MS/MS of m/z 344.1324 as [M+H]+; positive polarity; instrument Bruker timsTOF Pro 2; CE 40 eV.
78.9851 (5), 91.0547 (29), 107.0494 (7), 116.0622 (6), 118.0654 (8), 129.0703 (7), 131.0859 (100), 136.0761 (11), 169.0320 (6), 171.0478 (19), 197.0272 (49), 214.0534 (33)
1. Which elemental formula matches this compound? C19H21NO3S
2. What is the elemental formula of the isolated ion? C19H22NO3S+
3. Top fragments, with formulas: 214.0534 C9H12NO3S+; 197.0272 C9H9O3S+; 171.0478 C8H11O2S+; 136.0761 C8H10NO+; 131.0859 C10H11+; 129.0703 C10H9+; 118.0654 C8H8N+; 91.0547 C7H7+
4. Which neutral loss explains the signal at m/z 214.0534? C10H10
5. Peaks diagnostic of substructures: 91.0547 = benzyl/tropylium
6. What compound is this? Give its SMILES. Cc1ccc(S(C)(=O)=O)cc1C(=O)NC1(C)Cc2ccccc2C1
